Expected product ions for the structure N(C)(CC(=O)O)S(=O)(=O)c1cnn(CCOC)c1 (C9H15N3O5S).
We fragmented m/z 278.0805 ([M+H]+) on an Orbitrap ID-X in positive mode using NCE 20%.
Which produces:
44.0494 999 C2H6N+
207.0435 764
189.0329 573 C6H9N2O3S+
232.0753 502 C8H14N3O3S+
278.0809 167 C9H16N3O5S+
127.0864 121 C6H11N2O+
194.0783 42
79.0210 38
59.0490 36 C3H7O+
124.0061 33 C2H6NO3S+
112.0867 23
